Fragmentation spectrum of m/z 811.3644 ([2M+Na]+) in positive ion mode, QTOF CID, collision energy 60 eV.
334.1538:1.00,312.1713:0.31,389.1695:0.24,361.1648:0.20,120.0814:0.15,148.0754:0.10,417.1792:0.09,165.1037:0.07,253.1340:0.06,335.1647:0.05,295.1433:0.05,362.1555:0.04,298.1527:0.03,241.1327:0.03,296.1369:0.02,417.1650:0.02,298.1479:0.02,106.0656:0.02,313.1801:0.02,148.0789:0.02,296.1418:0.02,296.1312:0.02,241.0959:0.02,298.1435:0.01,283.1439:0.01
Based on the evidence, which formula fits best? C19H22N8O2. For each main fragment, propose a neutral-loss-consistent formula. 165.1037 C9H13N2O+, 148.0754 C9H10NO+, 120.0814 C8H10N+. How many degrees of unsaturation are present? 13. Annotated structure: NC(=O)CCN(C(=O)C1CCN(c2ccc3nnnn3n2)CC1)c1ccccc1. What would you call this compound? 3-[N-phenyl-1-(1-{[1,2,3,4]tetrazolo[1,5-b]pyridazin-6-yl}piperidin-4-yl)formamido]propanamide.
